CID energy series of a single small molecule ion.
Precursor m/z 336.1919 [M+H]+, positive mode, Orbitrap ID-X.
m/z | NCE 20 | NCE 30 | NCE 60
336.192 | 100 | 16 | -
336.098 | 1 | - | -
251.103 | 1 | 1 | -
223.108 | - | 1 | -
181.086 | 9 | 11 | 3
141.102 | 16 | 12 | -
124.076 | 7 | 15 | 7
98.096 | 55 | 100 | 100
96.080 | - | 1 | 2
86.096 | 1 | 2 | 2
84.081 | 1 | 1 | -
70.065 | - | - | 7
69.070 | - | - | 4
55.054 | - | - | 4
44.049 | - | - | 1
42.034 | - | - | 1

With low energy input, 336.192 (C17H26N3O4+) is the prominent product ion; with high energy input, 98.096 (C6H12N+) is.
fragments: 141.102 C7H13N2O+, 124.076 C7H10NO+, 98.096 C6H12N+
formula: C17H25N3O4
smiles: COc1cc(C=NNC(=O)CN2CCCCC2)cc(OC)c1OC
